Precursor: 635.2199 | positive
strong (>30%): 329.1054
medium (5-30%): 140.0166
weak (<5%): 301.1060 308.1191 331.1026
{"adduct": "[2M+Na]+", "formula": "C14H18N4O2S", "groups": "amide, pyrrolidine, thiazole", "smiles": "CCc1nc(C2CCCN2C(=O)CCc2cscn2)no1", "instrument": "Bruker timsTOF Pro 2", "collision_energy": "stepped 20/40/60 eV", "ccs": "234.2"}
